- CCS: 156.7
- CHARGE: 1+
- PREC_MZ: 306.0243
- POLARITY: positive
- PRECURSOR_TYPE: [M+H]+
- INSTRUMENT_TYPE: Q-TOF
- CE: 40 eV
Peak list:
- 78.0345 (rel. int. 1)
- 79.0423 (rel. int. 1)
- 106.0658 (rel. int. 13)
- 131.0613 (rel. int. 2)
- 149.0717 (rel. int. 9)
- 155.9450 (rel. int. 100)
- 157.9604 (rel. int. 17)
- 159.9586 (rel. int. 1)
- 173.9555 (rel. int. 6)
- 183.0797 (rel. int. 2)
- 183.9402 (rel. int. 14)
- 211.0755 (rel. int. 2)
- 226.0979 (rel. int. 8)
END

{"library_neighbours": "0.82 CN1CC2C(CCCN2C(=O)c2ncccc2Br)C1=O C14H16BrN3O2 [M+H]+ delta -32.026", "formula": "C13H12BrN3O", "smiles": "CCc1cccnc1NC(=O)c1ncccc1Br"}
